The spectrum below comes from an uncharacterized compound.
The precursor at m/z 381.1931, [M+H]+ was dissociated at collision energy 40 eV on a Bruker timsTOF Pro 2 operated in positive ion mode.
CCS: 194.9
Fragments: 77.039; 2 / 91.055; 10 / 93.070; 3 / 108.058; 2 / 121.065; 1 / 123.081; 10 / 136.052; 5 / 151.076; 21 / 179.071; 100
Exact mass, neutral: 380.1848. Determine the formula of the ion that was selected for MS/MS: C21H25N4O3+. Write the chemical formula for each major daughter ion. 179.071 C10H11O3+, 151.076 C9H11O2+, 123.081 C8H11O+. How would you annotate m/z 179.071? C10H11O3+. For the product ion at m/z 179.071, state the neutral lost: C11H14N4. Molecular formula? C21H24N4O3. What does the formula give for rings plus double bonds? 12. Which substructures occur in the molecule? amide; methoxy; benzene ring; pyridine; piperidine. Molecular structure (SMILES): COc1cc(C(=O)N2CCC(c3nnc4ccccn34)CC2)cc(OC)c1C. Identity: 1-(3,5-dimethoxy-4-methylbenzoyl)-4-{[1,2,4]triazolo[4,3-a]pyridin-3-yl}piperidine.
